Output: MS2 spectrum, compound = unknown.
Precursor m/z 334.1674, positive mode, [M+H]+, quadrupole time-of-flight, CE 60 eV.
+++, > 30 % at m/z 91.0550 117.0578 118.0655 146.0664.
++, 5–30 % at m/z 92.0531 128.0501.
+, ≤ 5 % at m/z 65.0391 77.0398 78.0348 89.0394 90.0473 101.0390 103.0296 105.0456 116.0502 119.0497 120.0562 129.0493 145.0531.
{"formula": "C19H19N5O", "groups": "amide, aniline nitrogen, nitrile, pyridine, piperazine", "smiles": "N#Cc1cccnc1N1CCN(C(=O)C2CC2c2cccnc2)CC1"}
